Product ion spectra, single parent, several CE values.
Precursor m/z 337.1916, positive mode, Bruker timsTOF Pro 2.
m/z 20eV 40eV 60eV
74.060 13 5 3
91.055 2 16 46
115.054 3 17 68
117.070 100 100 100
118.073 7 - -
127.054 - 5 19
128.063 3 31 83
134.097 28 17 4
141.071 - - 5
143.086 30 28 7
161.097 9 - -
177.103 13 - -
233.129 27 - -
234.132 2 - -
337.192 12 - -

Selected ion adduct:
[M+H]+
Key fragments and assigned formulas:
233.129 C13H17N2O2+; 177.103 C10H13N2O+; 143.086 C11H11+; 134.097 C9H12N+; 128.063 C10H8+; 127.054 C10H7+; 117.070 C9H9+; 115.054 C9H7+
Candidate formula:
C21H24N2O2
Structural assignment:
O=C(NC1CCOC(c2ccccc2)C1)NC1CC1c1ccccc1
